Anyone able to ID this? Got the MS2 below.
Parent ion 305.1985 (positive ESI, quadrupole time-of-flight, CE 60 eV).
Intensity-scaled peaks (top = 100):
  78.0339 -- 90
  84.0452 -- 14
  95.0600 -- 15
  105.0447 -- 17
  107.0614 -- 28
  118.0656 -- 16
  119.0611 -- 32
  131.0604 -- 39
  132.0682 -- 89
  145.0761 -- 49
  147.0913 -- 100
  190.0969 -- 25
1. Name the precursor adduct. [M+H]+
2. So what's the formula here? C16H24N4O2
3. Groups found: aniline nitrogen, urea, pyridine, morpholine, pyrrolidine
4. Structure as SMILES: N1(c2ccccn2)CCC(NC(=O)N2CC(C)OCC2C)C1
